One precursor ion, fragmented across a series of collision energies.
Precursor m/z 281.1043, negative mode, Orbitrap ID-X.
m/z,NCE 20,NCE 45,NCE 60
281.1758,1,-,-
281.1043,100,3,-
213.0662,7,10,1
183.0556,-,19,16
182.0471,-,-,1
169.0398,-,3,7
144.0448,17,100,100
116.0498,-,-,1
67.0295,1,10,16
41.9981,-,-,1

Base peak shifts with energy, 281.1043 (C15H13N4O2-) first, then 144.0448 (C9H6NO-) at the top of the ramp.
1. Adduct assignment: [M-H]-
2. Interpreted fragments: 183.0556 C11H7N2O-; 144.0448 C9H6NO-; 67.0295 C3H3N2-
3. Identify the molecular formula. C15H14N4O2
4. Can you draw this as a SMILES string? O=C(NCCn1ccnc1)c1c[nH]c(=O)c2ccccc12
5. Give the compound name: EiM08-40244
